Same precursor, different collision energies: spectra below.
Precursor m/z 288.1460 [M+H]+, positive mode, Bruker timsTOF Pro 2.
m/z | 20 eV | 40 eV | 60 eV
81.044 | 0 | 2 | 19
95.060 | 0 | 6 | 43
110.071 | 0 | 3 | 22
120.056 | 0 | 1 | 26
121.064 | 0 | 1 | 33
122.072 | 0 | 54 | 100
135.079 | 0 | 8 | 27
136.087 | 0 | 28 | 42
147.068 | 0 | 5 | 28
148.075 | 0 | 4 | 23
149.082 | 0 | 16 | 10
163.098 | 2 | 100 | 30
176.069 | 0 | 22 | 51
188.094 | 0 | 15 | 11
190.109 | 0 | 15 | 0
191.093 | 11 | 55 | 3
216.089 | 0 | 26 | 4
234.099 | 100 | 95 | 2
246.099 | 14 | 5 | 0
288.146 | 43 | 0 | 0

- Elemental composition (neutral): C14H17N5O2
- Resolved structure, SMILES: CC=CCn1c(=O)c2c(nc3n(C)c(C)cn23)n(C)c1=O
